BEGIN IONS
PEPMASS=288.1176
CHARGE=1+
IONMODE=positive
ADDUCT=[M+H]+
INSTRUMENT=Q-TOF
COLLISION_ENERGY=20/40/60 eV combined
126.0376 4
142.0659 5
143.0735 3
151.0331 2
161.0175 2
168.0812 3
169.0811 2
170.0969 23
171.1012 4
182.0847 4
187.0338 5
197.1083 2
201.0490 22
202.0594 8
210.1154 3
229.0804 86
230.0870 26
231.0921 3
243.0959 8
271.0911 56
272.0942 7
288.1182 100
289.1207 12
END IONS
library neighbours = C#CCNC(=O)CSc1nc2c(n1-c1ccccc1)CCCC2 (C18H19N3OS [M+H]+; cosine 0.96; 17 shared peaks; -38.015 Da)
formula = C15H17N3OS
neutral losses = H3N (ammonia) to 271.0911; CH3NO (formamide (or NH3 + CO)) to 243.0959
rdbe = 9
smiles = NC(=O)CSc1nc2c(n1-c1ccccc1)CCCC2
